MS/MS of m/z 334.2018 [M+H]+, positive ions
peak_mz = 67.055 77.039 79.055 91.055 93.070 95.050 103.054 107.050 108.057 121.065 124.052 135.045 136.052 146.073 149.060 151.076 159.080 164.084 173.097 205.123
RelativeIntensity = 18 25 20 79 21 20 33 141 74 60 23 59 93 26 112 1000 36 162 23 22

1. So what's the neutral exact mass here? 333.1940
2. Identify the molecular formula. C19H27NO4
3. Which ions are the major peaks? 164.084 C10H12O2+; 151.076 C9H11O2+; 107.050 C7H7O+
4. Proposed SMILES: COc1ccc(C2(C(=O)N3CCC(O)CC3)CCCC2)cc1OC
5. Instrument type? Bruker timsTOF Pro 2
6. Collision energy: 60 eV
7. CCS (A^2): 179.9
